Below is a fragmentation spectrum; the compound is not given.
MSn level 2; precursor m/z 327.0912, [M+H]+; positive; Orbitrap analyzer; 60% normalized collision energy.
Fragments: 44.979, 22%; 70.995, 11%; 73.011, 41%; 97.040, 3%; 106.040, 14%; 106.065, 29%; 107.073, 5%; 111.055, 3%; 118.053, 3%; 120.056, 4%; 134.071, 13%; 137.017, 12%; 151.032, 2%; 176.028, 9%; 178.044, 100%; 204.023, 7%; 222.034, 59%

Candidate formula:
C16H14N4O2S
Identify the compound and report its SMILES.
Cc1nc(-c2ncccn2)sc1C(=O)OC(C)c1ccncc1
